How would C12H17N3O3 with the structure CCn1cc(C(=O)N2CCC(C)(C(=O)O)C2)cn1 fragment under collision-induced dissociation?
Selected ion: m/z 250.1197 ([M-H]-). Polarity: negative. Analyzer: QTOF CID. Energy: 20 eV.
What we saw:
[67.032,2] [95.062,24] [138.068,40] [206.130,83] [250.120,100]
CCS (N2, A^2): 162.0
